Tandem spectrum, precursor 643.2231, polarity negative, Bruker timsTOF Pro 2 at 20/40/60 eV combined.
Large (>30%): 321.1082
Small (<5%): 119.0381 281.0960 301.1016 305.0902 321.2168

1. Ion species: [2M-H]-
2. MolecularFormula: C14H13F3N6
3. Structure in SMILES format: c1(C#N)nccnc1N1CCCC(c2ncc(C(F)(F)F)[nH]2)C1
